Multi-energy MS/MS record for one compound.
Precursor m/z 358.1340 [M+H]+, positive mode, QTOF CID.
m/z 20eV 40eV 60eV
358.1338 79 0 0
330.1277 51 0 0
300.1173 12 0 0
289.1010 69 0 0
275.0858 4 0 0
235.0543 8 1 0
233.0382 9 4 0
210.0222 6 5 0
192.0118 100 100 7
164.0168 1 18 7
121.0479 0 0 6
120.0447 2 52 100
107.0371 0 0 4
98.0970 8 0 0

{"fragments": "289.1010 C15H17N2O2S+; 192.0118 C9H6NO2S+; 164.0168 C8H6NOS+", "formula": "C17H19N5O2S", "smiles": "Cc1ccc(-c2nc(C(=O)N3CCCC(Cn4ccnn4)C3)cs2)o1"}
